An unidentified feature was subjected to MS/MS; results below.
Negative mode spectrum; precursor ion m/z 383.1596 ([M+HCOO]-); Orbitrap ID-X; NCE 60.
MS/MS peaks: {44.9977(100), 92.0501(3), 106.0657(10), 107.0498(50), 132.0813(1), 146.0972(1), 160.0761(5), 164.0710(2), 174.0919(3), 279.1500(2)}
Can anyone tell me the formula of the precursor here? C21H23N2O5-
Assigned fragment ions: 174.0919 C11H12NO-; 160.0761 C10H10NO-; 107.0498 C7H7O-; 106.0657 C7H8N-
m/z 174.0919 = C11H12NO-
Neutral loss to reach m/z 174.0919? C10H11NO4
Molecular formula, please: C20H22N2O3
Does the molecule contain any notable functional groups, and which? amide, lactam, benzene ring
Connectivity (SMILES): Cc1ccccc1OCC(=O)NCC1CC(=O)N(c2ccccc2)C1
